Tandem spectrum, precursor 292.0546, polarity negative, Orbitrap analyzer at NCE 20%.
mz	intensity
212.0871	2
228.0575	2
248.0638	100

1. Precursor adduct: [M-H]-
2. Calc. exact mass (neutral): 293.0619
3. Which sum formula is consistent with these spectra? C15H13ClFNO2
4. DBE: 9
5. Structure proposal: Cc1ccc(Nc2c(F)cccc2Cl)c(CC(=O)O)c1
6. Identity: Lumiracoxib
